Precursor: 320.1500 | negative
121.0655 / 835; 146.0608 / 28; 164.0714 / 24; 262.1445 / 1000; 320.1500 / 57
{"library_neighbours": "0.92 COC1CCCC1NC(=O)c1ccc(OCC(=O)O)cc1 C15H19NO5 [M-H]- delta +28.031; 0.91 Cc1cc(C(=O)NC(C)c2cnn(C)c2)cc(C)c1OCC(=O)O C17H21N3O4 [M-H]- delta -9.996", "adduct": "[M-H]-", "formula": "C17H23NO5", "rdbe": "7", "smiles": "Cc1cc(C(=O)NC(C)C2CCCO2)cc(C)c1OCC(=O)O", "instrument": "Orbitrap ID-X", "collision_energy": "NCE 15/20/60 merged"}
